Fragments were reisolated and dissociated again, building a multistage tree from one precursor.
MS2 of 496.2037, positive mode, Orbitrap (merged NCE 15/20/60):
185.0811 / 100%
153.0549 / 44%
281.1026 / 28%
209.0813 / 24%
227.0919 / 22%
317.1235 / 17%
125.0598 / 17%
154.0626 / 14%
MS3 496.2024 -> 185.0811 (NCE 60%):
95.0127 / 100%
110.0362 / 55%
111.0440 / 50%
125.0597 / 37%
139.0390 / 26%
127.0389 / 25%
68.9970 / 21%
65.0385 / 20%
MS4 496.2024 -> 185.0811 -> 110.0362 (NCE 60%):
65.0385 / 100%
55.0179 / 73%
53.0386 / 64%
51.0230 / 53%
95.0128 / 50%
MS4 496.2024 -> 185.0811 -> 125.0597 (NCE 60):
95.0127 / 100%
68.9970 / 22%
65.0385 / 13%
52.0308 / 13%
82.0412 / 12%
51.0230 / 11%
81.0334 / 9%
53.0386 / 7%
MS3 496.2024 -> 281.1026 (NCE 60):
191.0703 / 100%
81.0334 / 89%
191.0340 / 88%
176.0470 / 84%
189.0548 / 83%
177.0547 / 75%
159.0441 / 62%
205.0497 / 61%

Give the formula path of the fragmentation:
C20H34NO13+ -(C11H21NO9)-> C9H13O4+ -(C3H7O2)-> C6H6O2+
C20H34NO13+ -(C11H21NO9)-> C9H13O4+ -(C2H4O2)-> C7H9O2+
C20H34NO13+ -(C6H17NO7)-> C14H17O6+
1. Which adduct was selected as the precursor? [M+NH4]+
2. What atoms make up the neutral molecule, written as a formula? C20H30O13
3. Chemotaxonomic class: Organooxygen compounds / Carbohydrates and carbohydrate conjugates
4. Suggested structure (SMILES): COc1cc(OC2OC(COC3OCC(O)(CO)C3O)C(O)C(O)C2O)cc(OC)c1OC
5. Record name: Kelampayoside A
6. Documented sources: Nauclea orientalis, Betula maximowicziana, Betula ermanii, Acer saccharum and others
